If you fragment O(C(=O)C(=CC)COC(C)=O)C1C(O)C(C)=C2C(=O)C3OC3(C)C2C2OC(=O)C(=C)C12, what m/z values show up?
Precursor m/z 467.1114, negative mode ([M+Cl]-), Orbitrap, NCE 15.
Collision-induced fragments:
97.0295 (13.3%), 201.0918 (4.5%), 211.0761 (5.4%), 229.0865 (100.0%), 273.0760 (26.8%)
